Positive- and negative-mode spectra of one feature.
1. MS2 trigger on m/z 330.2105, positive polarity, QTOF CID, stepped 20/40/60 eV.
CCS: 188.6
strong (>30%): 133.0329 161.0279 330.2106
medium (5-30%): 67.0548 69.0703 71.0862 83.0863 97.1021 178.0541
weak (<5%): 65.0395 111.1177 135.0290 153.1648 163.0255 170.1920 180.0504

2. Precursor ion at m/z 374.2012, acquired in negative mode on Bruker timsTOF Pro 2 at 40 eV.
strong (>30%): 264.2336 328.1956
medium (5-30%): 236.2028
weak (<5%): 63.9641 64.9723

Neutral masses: 329.2032 from 330.2105 as [M+H]+; 329.2030 from 374.2012 as [M+HCOO]-.
{"formula": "C17H31NO3S", "fragments": "from the [M+HCOO]- precursor, 328.1956 C17H30NO3S-, 264.2336 C17H30NO-, 236.2028 C15H26NO-", "smiles": "CCC(C)(C)C1CCC(NC(=O)C2CCS(=O)(=O)CC2)CC1"}
